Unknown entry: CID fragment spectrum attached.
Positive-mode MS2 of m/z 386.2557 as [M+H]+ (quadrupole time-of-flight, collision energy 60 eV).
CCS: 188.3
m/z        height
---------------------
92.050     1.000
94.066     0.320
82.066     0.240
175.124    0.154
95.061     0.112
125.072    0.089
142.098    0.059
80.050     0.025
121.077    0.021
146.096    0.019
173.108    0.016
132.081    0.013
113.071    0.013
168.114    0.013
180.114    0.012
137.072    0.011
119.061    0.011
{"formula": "C21H31N5O2", "smiles": "CC(C)C(=O)N1CCC2C(C1)NC(=O)N2C1CCN(Cc2cccnc2)CC1"}
